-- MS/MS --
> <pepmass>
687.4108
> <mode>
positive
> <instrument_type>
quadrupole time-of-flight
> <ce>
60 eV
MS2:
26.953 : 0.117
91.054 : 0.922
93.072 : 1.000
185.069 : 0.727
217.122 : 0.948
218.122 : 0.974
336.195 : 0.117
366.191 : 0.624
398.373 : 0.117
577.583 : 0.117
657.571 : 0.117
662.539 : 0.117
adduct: [2M+H]+
neutral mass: 343.2008
formula: C18H25N5O2
fragments: 93.072 C7H9+, 91.054 C7H7+
groups: methoxy; benzene ring
smiles: COc1ccccc1Cn1nnnc1N1CCOCC(C2CCC2)C1
